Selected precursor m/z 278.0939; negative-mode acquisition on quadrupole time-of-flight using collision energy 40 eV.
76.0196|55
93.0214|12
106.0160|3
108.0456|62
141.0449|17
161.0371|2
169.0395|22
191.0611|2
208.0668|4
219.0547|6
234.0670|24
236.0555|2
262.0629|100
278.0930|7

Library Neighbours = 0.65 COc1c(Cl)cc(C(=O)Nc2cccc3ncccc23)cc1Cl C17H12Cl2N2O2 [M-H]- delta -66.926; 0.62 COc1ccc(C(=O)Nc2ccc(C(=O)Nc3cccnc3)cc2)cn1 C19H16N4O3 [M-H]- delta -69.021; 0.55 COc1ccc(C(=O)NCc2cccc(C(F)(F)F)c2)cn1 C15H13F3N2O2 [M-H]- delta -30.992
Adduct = [M-H]-
Neutral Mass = 279.1008
Formula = C16H13N3O2
Fragments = 262.0629 C15H8N3O2-, 234.0670 C14H8N3O-, 169.0395 C10H5N2O-, 108.0456 C6H6NO-, 76.0196 C5H2N-
Smiles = COc1ccc(C(=O)Nc2cncc3ccccc23)cn1
